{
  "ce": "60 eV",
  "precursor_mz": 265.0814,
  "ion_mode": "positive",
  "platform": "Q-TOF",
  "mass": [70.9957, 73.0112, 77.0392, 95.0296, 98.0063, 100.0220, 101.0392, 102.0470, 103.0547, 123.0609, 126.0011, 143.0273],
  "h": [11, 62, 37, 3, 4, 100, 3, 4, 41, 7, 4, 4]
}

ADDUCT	[M+H]+
FORMULA	C13H13FN2OS
SMILES	Cc1ncsc1C(=O)NC(C)c1ccc(F)cc1
